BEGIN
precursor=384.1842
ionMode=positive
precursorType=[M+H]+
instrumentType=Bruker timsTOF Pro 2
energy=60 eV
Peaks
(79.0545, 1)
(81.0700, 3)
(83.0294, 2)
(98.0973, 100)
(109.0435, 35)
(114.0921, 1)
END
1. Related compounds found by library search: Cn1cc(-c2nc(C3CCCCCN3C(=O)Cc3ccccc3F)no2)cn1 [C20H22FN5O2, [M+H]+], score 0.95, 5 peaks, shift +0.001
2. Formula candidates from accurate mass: C17H23F2N5O3 (+0.1 ppm), C20H22FN5O2 (+3.1 ppm), C16H31Cl2N3O3 (+7.0 ppm), C13H27FN5O5P (+9.2 ppm); 63 CHNOPSFCl formulas within 10 ppm
3. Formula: C20H22FN5O2
4. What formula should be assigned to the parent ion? C20H23FN5O2+
5. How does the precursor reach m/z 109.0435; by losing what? C13H17N5O2
6. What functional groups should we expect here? amide; benzene ring; pyrazole; aryl fluoride
7. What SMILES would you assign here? n1(C)cc(-c2nc(C3CCCCCN3C(=O)Cc3cccc(F)c3)no2)cn1
